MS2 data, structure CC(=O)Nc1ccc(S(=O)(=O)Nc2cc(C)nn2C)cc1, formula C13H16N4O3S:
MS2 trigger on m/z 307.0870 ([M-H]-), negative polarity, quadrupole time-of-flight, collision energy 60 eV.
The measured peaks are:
strong (>30%): 92.050 [C6H6N-] 95.048 107.038 110.072 [C5H8N3-] 118.030 [C7H4NO-] 133.054 134.060 [C8H8NO-]
medium (5-30%): 63.963 [O2S-] 91.042 [C6H5N-] 117.046 150.056 185.082
CCS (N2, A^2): 173.1
